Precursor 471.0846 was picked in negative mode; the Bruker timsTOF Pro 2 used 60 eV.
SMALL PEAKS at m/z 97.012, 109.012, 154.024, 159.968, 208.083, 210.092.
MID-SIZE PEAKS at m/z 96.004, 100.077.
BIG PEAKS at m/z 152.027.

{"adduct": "[M+HCOO]-", "formula": "C19H23ClN2O3S2", "fragments": "152.027 C8H7ClN-, 100.077 C5H10NO-, 96.004 C5H4S-", "groups": "amide; aniline nitrogen; sulfonamide; benzene ring; thiophene; aryl chloride", "smiles": "CC(C)(C)C(=O)NCCc1ccc(S(=O)(=O)N2CCc3c(Cl)cccc32)s1"}
